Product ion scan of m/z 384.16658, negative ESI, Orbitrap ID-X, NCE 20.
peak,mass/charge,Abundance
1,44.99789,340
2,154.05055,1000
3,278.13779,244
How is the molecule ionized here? [M+HCOO]-
Molecular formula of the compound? C17H25NO6
Which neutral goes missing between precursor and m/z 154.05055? C11H18O5
Metabolite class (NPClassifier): Alkaloids; Lysine alkaloids; Piperidine alkaloids
Propose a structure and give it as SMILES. C(O)(CC1CC(=O)NC(=O)C1)C1CC(C)(OC(C)=O)CC(C)C1=O
Identify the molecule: Acetoxycycloheximide
What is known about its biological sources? Streptomyces pulveraceus
